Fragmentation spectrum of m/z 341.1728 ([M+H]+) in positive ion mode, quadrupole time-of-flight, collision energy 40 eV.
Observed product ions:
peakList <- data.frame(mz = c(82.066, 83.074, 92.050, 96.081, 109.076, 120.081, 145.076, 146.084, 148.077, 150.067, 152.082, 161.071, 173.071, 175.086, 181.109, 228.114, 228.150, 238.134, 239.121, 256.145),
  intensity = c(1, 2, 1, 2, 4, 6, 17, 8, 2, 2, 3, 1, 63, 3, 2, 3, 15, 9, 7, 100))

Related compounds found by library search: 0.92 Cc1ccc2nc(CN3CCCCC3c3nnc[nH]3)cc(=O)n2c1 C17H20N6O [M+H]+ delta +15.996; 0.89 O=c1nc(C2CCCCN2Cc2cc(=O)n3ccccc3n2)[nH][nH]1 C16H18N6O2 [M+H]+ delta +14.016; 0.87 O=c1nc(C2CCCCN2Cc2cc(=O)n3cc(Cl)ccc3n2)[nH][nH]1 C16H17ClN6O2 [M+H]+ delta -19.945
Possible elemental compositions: C17H20N6O2 (+2.2 ppm), C13H26ClFN4O3 (-6.5 ppm), C17H22F6 (+8.7 ppm), C14H21F5N4 (-9.2 ppm); 49 CHNOPSFCl formulas within 10 ppm
Formula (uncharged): C17H20N6O2
Major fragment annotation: 256.145 C15H18N3O+, 238.134 C15H16N3+, 228.150 C14H18N3+, 175.086 C10H11N2O+, 173.071 C10H9N2O+, 146.084 C9H10N2+, 145.076 C9H9N2+
SMILES: C1CCC(c2nc(=O)[nH][nH]2)N(Cc2cc(=O)n3cc(C)ccc3n2)C1
